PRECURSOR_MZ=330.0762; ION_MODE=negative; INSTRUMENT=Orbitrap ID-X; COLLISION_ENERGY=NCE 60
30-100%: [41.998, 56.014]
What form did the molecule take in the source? [M-H]-. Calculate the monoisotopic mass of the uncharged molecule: 331.0836. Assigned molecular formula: C15H14ClN5O2. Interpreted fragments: 56.014 C2H2NO-, 41.998 CNO-. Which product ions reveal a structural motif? 41.998 = cyanate. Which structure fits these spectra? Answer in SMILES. Cn1nccc1C(=O)NCCc1nc(-c2cccc(Cl)c2)no1.
